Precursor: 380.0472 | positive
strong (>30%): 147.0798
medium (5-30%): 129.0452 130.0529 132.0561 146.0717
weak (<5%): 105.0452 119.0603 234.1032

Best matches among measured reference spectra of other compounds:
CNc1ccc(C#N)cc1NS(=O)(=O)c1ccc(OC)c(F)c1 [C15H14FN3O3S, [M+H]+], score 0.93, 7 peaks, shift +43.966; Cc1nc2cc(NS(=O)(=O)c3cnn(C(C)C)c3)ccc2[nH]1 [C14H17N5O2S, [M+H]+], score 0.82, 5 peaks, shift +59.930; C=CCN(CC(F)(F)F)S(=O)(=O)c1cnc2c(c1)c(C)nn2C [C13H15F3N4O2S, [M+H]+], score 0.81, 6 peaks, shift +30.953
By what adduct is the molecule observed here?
[M+H]+
Monoisotopic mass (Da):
379.0394
Composition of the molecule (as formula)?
C16H14ClN3O4S
Formula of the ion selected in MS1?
C16H15ClN3O4S+
Peak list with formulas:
146.0717 C8H8N3+, 132.0561 C7H6N3+, 130.0529 C8H6N2+, 129.0452 C8H5N2+
Annotated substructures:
carboxylic acid, aniline nitrogen, nitrile, sulfonamide, benzene ring, aryl chloride
Write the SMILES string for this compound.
CNc1ccc(C#N)cc1NS(=O)(=O)c1cc(C(=O)O)cc(C)c1Cl
MS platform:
Bruker timsTOF Pro 2
Which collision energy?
40 eV
Collision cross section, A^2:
184.2
